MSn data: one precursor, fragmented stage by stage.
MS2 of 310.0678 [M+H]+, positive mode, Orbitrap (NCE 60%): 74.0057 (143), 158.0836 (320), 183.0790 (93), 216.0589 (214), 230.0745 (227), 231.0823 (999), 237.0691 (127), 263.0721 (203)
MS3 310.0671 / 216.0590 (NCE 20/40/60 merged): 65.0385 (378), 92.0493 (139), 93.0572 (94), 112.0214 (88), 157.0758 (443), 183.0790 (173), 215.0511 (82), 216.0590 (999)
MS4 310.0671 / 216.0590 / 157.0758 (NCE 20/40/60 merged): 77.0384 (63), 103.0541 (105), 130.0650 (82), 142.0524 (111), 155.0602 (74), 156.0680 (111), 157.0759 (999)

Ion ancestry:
C13H16N3O2S2+, minus C2H6O2S gives C11H10N3S+, minus CHNS gives C10H9N2+
1. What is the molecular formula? C13H15N3O2S2
2. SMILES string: c1cc(Nc2nc(SC)ncc2C)ccc1S(C)(=O)=O
